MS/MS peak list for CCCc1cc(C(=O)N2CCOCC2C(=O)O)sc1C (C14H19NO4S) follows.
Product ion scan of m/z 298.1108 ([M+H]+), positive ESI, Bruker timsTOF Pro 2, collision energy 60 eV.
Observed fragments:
77.038 25
78.047 4
79.054 17
81.070 3
91.054 33
95.085 9
97.011 11
103.056 3
105.069 9
109.010 5
110.018 100
111.026 27
124.033 6
124.037 4
138.013 23
139.020 14
167.053 76
169.046 3
